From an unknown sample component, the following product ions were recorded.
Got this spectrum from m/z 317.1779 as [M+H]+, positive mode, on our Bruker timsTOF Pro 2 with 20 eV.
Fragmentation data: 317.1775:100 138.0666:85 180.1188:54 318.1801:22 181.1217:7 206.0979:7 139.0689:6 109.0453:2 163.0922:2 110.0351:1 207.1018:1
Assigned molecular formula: C17H21FN4O. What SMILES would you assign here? CCn1cc(NC(=O)N2CCCC2Cc2ccc(F)cc2)cn1.
